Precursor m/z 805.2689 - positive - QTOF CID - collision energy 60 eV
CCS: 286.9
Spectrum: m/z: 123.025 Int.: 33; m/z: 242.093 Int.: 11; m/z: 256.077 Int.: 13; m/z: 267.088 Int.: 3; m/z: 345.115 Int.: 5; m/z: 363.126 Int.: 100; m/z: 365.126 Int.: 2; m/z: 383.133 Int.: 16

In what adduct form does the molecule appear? [2M+H]+. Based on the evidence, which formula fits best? C20H17F3N4O2. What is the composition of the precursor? C40H35F6N8O4+. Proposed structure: Cc1ccc(C(=O)Nc2c(C(F)F)n[nH]c2C)cc1NC(=O)c1ccccc1F. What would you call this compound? N-[3-(difluoromethyl)-5-methyl-1H-pyrazol-4-yl]-3-(2-fluorobenzamido)-4-methylbenzamide.
